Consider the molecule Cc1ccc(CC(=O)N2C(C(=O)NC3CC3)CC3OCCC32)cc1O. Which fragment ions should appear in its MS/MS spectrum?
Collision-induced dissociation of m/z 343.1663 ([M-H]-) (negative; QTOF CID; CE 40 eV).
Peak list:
mz 147.0451, RelativeIntensity 100, label C9H7O2-
mz 195.1145, RelativeIntensity 89, label C10H15N2O2-
mz 165.1030, RelativeIntensity 83, label C9H13N2O-
mz 80.0509, RelativeIntensity 12, label C5H6N-
mz 177.1026, RelativeIntensity 6, label C10H13N2O-
mz 110.0605, RelativeIntensity 5, label C6H8NO-
mz 137.0717, RelativeIntensity 3, label C7H9N2O-
mz 125.0716, RelativeIntensity 3, label C6H9N2O-
mz 108.0450, RelativeIntensity 3, label C6H6NO-
mz 121.0653, RelativeIntensity 3, label C8H9O-
mz 82.0298, RelativeIntensity 3, label C4H4NO-
mz 163.0872, RelativeIntensity 2, label C9H11N2O-
Ion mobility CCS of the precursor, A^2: 190.6
